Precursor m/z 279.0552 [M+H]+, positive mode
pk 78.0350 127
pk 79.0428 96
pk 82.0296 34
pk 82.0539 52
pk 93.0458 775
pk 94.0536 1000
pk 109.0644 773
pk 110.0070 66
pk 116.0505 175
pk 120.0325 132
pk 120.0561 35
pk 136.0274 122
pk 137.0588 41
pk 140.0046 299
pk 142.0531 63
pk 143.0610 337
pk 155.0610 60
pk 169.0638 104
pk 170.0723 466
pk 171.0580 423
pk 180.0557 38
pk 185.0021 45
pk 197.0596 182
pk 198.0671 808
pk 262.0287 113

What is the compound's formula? C11H10N4O3S. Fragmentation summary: 140.0046 C5H4N2OS+, 120.0325 C6H4N2O+, 94.0536 C5H6N2+, 93.0458 C5H5N2+, 78.0350 C5H4N+. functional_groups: amide, sulfonamide, pyridine. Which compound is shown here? 3-(pyridine-3-sulfonamido)pyridine-4-carboxamide. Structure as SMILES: NC(=O)c1ccncc1NS(=O)(=O)c1cccnc1. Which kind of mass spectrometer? Bruker timsTOF Pro 2. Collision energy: 40 eV. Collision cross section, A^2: 162.8.
